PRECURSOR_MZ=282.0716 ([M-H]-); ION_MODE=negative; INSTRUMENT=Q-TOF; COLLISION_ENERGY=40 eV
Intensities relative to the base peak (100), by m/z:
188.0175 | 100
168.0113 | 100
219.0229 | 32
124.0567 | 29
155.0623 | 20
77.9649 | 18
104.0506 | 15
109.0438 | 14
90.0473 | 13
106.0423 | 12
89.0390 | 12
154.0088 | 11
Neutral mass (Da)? 283.0791. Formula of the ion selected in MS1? C12H13FN3O2S-. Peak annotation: 168.0113 C7H6NO2S-; 89.0390 C7H5-; 77.9649 NO2S-. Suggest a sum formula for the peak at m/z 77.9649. NO2S-. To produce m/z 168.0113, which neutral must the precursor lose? C5H7FN2. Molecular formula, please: C12H14FN3O2S. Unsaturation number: 7. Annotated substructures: sulfonamide, benzene ring, pyrazole, aryl fluoride. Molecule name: 2-fluoro-4-methyl-N-[(1-methyl-1H-pyrazol-4-yl)methyl]benzene-1-sulfonamide. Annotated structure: Cc1ccc(S(=O)(=O)NCc2cnn(C)c2)c(F)c1.
